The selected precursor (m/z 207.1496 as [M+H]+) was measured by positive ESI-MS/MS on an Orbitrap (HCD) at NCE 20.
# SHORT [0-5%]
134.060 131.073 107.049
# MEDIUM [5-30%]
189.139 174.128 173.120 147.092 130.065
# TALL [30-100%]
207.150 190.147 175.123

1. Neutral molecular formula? C12H18N2O
2. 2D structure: CCCCc1ccc(N=CNO)c(C)c1
